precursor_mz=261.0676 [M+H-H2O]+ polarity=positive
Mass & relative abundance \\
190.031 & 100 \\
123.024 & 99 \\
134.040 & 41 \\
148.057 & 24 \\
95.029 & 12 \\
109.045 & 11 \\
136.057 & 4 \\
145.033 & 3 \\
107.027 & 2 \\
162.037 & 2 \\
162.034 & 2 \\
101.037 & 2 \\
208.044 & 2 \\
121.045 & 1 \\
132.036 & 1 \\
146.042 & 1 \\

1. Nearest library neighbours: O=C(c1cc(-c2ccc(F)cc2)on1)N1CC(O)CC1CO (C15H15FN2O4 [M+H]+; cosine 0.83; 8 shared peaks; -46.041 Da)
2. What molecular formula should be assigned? C13H11FN2O4
3. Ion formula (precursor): C13H10FN2O3+
4. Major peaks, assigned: 190.031 C10H5FNO2+; 148.057 C9H7FN+; 136.057 C8H7FN+; 134.040 C8H5FN+; 109.045 C7H6F+; 95.029 C6H4F+
5. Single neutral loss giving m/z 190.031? C3H5NO
6. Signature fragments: 109.045 = fluorobenzyl
7. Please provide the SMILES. O=C(O)CCNC(=O)c1cc(-c2ccc(F)cc2)on1
8. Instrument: Bruker timsTOF Pro 2
9. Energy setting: 40 eV
10. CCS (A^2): 162.5
